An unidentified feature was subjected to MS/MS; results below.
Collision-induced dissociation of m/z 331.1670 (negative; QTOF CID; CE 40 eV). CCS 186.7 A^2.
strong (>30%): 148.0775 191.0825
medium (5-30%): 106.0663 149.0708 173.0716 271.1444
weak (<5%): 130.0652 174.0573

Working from [M-H]-: M = 331.1670 + 1.0073 = 332.1743 Da.
Only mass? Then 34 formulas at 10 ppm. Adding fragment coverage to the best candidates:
C11H24N8O2S 0.0 ppm, 90%
C18H24N2O4 +2.0 ppm, 100%
C12H25N6O3P +5.1 ppm, 90%
C16H21FN6O -5.5 ppm, 99%
Peak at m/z 174.0573: consistent with C10H8NO2- from C18H24N2O4, impossible for C16H21FN6O.
Since C18H24N2O4 explains more fragment intensity than any rival, it was chosen (+2.0 ppm, RDBE 8).
The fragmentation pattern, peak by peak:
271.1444 C16H19N2O2-, loss of acetic acid (C2H4O2)
191.0825 C10H11N2O2-, loss of C8H12O2
173.0716 C10H9N2O-, loss of C8H14O3
149.0708 C8H9N2O-, loss of C10H14O3
148.0775 C9H10NO-, loss of C9H13NO3
130.0652 C9H8N-, loss of C9H15NO4
106.0663 C7H8N-, loss of C11H15NO4
Substructure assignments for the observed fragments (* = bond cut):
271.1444 *C1(NC(=O)c2cccc(NC(C)=O)c2C)CCCCC1
191.0825 *NC(=O)c1cccc(NC(C)=O)c1C
149.0708 *NC(=O)c1cccc(N*)c1C
148.0775 *c1cccc(NC(C)=O)c1C
It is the C18H24N2O4 compound drawn as CC(=O)Nc1cccc(C(=O)NC2(CC(=O)O)CCCCC2)c1C.
